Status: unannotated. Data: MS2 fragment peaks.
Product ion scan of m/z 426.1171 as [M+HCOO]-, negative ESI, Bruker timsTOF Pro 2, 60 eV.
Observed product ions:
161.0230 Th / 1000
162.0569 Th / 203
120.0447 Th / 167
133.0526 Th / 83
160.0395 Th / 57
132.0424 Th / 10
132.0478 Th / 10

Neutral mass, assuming [M+HCOO]-: 426.1171 - 44.9982 = 381.1189 Da.
Elemental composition C19H18F3NO4 (+0.3 ppm, RDBE 10), picked from 123 formulas within 10 ppm.
Sub-formulas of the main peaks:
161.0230 C7H4F3O-, loss of C13H15NO5
160.0395 C9H6NO2-, loss of C11H13F3O4
120.0447 C7H6NO-, loss of C13H13F3O5
Which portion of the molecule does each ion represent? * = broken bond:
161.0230 *Oc1ccccc1C(F)(F)F
160.0395 *Oc1ccc2c(c1)NC(=O)CC2
Hit: 7-{2-hydroxy-3-[2-(trifluoromethyl)phenoxy]propoxy}-1,2,3,4-tetrahydroquinolin-2-one, C19H18F3NO4, C1(=O)CCc2ccc(OCC(O)COc3ccccc3C(F)(F)F)cc2N1
